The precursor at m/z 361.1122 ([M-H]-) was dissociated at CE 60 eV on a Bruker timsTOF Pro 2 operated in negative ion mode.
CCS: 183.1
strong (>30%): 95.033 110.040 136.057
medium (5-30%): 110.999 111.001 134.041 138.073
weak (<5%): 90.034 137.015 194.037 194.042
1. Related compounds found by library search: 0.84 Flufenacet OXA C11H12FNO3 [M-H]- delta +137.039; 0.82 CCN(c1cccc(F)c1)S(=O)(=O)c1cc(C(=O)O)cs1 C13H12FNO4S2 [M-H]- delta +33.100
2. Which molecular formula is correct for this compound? C19H20ClFN2O2
3. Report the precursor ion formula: C19H19ClFN2O2-
4. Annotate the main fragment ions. 194.037 C10H9ClNO-, 138.073 C8H9FN-, 136.057 C8H7FN-, 134.041 C8H5FN-, 111.001 C6H4Cl-, 110.040 C6H5FN-, 90.034 C6H4N-
5. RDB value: 10
6. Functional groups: amide, benzene ring, aryl fluoride, aryl chloride
7. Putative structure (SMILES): CCN(C(=O)CCCNC(=O)c1ccc(Cl)cc1)c1ccc(F)cc1
